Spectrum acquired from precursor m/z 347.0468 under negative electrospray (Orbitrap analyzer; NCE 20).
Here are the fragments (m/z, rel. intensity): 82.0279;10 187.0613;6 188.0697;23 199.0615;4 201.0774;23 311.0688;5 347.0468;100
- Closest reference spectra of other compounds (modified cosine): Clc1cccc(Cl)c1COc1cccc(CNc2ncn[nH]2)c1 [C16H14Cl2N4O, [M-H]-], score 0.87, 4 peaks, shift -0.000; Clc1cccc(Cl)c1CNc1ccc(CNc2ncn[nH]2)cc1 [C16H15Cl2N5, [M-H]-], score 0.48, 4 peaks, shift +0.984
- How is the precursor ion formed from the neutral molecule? [M-H]-
- Give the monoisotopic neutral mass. 348.0545
- Write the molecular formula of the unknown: C16H14Cl2N4O
- MS2 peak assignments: 311.0688 C16H12ClN4O-, 201.0774 C10H9N4O-, 188.0697 C9H8N4O-, 187.0613 C9H7N4O-, 82.0279 C2H2N4-
- Moieties: benzene ring; aryl chloride
- Write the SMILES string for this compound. Clc1ccc(COc2cccc(CNc3ncn[nH]3)c2)c(Cl)c1
